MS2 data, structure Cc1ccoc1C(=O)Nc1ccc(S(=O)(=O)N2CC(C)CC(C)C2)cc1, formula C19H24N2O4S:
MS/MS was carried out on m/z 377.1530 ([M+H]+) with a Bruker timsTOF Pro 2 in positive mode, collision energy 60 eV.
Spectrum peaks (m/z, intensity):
93.035=6|98.097=11|109.029=100|112.113=11|115.055=15|127.055=6|128.055=6|129.061=7|142.066=23|143.074=26|144.082=27|157.053=16|170.061=9|172.077=6|184.040=10|200.071=22.
Collision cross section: 194.8
